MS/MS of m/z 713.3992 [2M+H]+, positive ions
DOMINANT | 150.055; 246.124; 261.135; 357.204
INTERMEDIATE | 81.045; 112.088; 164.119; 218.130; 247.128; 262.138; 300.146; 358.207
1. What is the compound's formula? C18H24N6O2
2. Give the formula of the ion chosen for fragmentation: C36H49N12O4+
3. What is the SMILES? Cc1c(C2C(C(=O)N(C)Cc3cc[nH]n3)CC(=O)N2C2CC2)cnn1C
4. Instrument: Bruker timsTOF Pro 2
5. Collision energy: 20/40/60 eV combined
6. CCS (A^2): 266.9
